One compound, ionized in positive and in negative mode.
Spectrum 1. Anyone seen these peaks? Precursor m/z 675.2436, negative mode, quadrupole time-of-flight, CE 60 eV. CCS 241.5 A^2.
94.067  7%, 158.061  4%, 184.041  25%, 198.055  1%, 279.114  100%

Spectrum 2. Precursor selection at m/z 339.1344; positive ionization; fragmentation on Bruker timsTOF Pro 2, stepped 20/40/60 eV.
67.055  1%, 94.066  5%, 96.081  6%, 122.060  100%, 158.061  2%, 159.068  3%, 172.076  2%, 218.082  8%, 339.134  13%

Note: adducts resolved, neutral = 338.1254 from 675.2436 as [2M-H]-; 338.1271 from 339.1344 as [M+H]+.
Q: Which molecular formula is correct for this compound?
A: C19H18N2O4
Q: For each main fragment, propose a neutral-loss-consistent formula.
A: from the [2M-H]- precursor, 279.114 C17H15N2O2-, 184.041 C11H6NO2-, 158.061 C10H8NO-, 94.067 C6H8N-
Q: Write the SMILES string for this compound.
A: Cc1cc(C(=O)Nc2ccc(OCC(=O)O)c3ccccc23)c(C)[nH]1
Q: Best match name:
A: 2-{[4-(2,5-dimethyl-1H-pyrrole-3-amido)naphthalen-1-yl]oxy}acetic acid
